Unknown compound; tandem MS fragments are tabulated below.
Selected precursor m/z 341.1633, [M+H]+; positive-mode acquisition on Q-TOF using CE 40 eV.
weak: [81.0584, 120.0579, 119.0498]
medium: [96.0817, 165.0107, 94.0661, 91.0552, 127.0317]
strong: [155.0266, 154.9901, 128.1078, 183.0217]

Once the [M+H]+ adduct is accounted for, M = 341.1633 - 1.0073 = 340.1560 Da.
Q: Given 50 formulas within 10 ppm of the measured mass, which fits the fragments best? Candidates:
C17H25ClN2O3 +1.9 ppm, 100%
C16H25N2O4P +2.4 ppm, 100%
C15H24N4O3S -2.6 ppm, 95%
C15H21FN4O4 +3.9 ppm, 100%
C11H20N10OS +5.3 ppm, 95%
Coverage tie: C17H25ClN2O3 and C16H25N2O4P. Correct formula C17H25ClN2O3, mass error +1.9 ppm, RDBE 6.
Peak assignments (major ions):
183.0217 C9H8ClO2+, loss of C8H18N2O
155.0266 C8H8ClO+, loss of C9H18N2O2
154.9901 C7H4ClO2+, loss of C10H22N2O
128.1078 C7H14NO+, loss of C10H12ClNO2
96.0817 C6H10N+, loss of C11H16ClNO3
For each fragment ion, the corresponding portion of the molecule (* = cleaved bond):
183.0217 *C(=O)c1ccc(Cl)cc1OCC
155.0266 *c1ccc(Cl)cc1OCC
154.9901 *Oc1cc(Cl)ccc1C(*)=O
128.1078 *CC1CC(OC)CN1C
Pretty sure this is CCOc1cc(Cl)ccc1C(=O)N(C)CC1CC(OC)CN1C - formula checks out as C17H25ClN2O3.
